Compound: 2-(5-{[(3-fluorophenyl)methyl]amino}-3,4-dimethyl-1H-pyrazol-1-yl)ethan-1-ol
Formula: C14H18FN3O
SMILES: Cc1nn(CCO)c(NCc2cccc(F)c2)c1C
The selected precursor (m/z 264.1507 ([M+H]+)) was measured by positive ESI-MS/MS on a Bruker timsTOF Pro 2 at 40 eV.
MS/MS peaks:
**Intense (30-100%)** 96.056; 109.045 [C7H6F+]; 110.072 [C5H8N3+]; 111.079; 124.087 [C6H10N3+]
**Moderate (5-30%)** 83.029; 218.109 [C12H13FN3+]
**Faint (0-5%)** 95.061; 136.087 [C7H10N3+]; 137.095
